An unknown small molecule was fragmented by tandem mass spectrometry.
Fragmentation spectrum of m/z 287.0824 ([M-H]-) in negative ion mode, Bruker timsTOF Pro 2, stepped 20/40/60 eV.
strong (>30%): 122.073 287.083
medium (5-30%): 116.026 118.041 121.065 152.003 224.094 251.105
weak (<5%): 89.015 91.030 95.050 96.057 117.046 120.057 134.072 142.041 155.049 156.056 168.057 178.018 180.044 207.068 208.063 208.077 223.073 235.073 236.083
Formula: C13H13ClN6
Smiles: Cc1nc(C2CCN(c3ncc(C#N)cc3Cl)C2)n[nH]1
Name: 5-chloro-6-[3-(5-methyl-1H-1,2,4-triazol-3-yl)pyrrolidin-1-yl]pyridine-3-carbonitrile
